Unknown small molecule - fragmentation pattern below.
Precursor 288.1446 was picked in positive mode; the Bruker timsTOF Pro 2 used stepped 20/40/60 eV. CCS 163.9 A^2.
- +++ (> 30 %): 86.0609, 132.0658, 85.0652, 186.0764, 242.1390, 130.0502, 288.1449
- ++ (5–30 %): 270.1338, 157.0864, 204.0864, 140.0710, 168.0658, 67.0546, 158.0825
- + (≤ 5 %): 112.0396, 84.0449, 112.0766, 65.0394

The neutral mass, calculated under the [M+H]+ assumption, is 288.1446 - 1.0073 = 287.1373 Da.
18 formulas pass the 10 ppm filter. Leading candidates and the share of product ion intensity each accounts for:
C13H21NO6 +1.5 ppm, 78%
C11H23F2NO3S +2.3 ppm, 61%
C11H18FN5O3 -7.1 ppm, 50%
Fragments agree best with C13H21NO6, which has 4 rings plus double bonds and a +1.5 ppm error.
Annotated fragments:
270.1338 C13H20NO5+, loss of water (H2O)
242.1390 C12H20NO4+, loss of formic acid (or H2O + CO) (CH2O2)
204.0864 C8H14NO5+, loss of C5H8O
186.0764 C8H12NO4+, loss of C5H10O2
157.0864 C8H13O3+, loss of C5H9NO3
132.0658 C5H10NO3+, loss of C8H12O3
130.0502 C5H8NO3+, loss of C8H14O3
86.0609 C4H8NO+, loss of C9H14O5
85.0652 C5H9O+, loss of C8H13NO5
Substructures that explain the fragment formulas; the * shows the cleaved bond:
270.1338 *C(=O)C1COCCN1C(=O)CCOCC1CCCO1
242.1390 *C1COCCN1C(=O)CCOCC1CCCO1
204.0864 *OCCC(=O)N1CCOCC1C(=O)O
186.0764 *CCC(=O)N1CCOCC1C(=O)O
Record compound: 4-{3-[(oxolan-2-yl)methoxy]propanoyl}morpholine-3-carboxylic acid [C13H21NO6] O=C(O)C1COCCN1C(=O)CCOCC1CCCO1
